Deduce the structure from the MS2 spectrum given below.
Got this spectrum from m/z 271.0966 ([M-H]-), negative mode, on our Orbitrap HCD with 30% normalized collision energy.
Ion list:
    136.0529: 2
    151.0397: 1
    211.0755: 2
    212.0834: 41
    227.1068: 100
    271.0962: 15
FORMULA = C16H16O4
CLASS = Phenylpropanoids and polyketides / Stilbenes
SMILES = COc1cc(O)c(C(=O)O)c(CCc2ccccc2)c1
